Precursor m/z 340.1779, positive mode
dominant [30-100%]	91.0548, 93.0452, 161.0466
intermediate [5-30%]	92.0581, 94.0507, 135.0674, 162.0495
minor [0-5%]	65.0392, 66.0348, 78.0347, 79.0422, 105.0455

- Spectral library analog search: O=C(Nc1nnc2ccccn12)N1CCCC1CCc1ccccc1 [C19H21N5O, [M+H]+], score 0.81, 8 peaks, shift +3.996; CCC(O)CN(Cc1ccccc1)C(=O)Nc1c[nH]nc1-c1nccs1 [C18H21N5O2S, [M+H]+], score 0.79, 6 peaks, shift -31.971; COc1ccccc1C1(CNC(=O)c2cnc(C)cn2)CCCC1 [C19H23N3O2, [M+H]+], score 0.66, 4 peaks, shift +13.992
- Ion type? [M+H]+
- Give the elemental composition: C18H21N5O2
- Give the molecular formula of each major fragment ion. 161.0466 C7H5N4O+; 135.0674 C6H7N4+; 91.0548 C7H7+
- Report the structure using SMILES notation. CC(C)(O)CN(Cc1ccccc1)C(=O)Nc1nnc2ccccn12
- Instrument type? Bruker timsTOF Pro 2
- Energy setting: 60 eV
- Collision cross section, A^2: 182.5
